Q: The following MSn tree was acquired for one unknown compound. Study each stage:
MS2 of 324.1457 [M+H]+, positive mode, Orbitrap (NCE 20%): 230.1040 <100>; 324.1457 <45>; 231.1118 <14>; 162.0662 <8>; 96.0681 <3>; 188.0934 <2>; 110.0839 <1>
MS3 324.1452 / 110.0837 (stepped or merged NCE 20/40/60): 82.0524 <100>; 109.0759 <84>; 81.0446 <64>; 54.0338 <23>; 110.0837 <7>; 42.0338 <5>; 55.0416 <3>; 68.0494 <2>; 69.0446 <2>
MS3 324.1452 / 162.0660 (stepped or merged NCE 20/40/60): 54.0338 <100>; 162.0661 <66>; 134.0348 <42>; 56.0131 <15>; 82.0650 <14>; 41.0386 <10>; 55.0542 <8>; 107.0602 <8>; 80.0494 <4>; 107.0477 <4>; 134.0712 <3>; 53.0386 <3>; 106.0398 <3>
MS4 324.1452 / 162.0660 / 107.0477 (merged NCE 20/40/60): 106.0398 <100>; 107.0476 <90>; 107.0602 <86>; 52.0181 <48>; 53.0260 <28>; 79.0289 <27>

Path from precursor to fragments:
C17H18N5O2+, minus C11H8N3O2 gives C6H10N2+
C17H18N5O2+, minus C9H10N2O gives C8H8N3O+, minus C3H3O gives C5H5N3+
1. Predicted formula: C17H17N5O2
2. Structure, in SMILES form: N#Cc1nc(COc2ccccc2)oc1NCCCn1ccnc1
